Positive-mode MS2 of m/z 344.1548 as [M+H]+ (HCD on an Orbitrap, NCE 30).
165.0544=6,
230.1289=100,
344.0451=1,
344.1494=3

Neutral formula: C17H21N5OS
Structure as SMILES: C(CSc1nc2ncnc(N)c2[nH]1)Oc1cc(C)ccc1C(C)C
